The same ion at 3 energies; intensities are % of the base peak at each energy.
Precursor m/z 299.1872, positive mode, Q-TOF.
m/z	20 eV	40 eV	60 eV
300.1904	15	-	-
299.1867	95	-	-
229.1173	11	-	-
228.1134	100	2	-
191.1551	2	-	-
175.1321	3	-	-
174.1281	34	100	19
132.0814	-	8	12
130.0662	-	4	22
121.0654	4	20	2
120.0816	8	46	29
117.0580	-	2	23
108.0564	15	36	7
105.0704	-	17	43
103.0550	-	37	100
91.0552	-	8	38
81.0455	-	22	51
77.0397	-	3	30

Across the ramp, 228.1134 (C13H14N3O+) is the base peak at the low end and 103.0550 (C8H7+) at the high end.
1. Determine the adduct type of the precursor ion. [M+H]+
2. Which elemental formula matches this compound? C17H22N4O
3. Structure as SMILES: O=C(Cc1ccn[nH]1)NC(CN1CCCC1)c1ccccc1
